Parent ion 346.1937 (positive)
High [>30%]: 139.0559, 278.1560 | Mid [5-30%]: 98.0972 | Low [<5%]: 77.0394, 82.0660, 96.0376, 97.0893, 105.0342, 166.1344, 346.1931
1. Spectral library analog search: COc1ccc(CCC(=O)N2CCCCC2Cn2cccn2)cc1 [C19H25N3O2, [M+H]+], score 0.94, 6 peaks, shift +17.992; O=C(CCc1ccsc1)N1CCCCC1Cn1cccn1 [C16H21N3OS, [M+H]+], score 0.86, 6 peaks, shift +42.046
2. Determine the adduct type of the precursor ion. [M+H]+
3. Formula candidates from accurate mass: C21H28ClNO (+1.4 ppm), C9H25F2N9OS (-1.9 ppm), C19H24FN3O2 (+3.4 ppm), C16H28FN3O2S (-6.4 ppm), C22H23N3O (+6.7 ppm); 38 CHNOPSFCl formulas within 10 ppm
4. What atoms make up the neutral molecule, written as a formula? C19H24FN3O2
5. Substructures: amide; methoxy; benzene ring; piperidine; pyrazole; aryl fluoride
6. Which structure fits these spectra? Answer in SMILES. COc1ccc(CCC(=O)N2CCCCC2Cn2cccn2)cc1F
7. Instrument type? Bruker timsTOF Pro 2
8. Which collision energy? 20/40/60 eV combined
9. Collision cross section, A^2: 175.2
